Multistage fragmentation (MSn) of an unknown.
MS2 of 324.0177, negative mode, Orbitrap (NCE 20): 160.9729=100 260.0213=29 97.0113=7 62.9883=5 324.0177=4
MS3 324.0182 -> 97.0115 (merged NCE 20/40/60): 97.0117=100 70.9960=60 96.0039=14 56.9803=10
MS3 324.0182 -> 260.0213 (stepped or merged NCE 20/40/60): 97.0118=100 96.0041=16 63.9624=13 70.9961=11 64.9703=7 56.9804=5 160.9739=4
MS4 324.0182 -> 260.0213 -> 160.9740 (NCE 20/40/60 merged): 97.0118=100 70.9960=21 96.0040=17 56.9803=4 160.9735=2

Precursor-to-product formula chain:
C11H12F2NO4S2- -(C6H7F2NO4S)-> C5H5S-
C11H12F2NO4S2- -(CHFO2)-> C10H11FNO2S2- -(C5H6FN)-> C5H5O2S2-
Adduct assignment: [M-H]-
What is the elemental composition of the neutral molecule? C11H13F2NO4S2
Annotation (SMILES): S(=O)(=O)(c1sccc1C)N1CCC(C(=O)O)C(F)(F)C1
